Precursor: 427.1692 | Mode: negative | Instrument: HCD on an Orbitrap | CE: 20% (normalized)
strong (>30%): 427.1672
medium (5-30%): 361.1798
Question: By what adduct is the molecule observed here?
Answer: [M+Cl]-
Question: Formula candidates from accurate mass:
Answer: C22H29FO5 (-0.3 ppm), C18H28N6O2S (+0.9 ppm), C23H33FS2 (-2.5 ppm), C13H28F4N6OS (+4.2 ppm), C11H31ClFN8O2P (+4.5 ppm); 37 CHNOPSFCl formulas within 5 ppm
Question: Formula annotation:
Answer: C22H29FO5
Question: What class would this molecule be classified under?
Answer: Steroids and steroid derivatives / Hydroxysteroids
Question: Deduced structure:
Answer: CC1CC2C3CCC4=CC(=O)C=CC4(C)C3(F)C(O)CC2(C)C1(O)C(=O)CO
